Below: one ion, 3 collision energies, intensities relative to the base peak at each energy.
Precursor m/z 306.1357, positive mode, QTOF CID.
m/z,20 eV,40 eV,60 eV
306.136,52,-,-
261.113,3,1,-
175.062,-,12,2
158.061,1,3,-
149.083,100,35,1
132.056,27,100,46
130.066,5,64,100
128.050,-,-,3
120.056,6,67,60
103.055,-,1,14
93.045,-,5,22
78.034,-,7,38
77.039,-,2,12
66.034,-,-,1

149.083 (C7H9N4+) is most intense at low collision energy but is overtaken by 130.066 (C9H8N+) at high collision energy.
1. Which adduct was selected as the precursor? [M+H]+
2. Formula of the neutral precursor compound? C17H15N5O
3. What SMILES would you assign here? O=C(Cc1c[nH]c2ccccc12)NCc1nnc2ccccn12
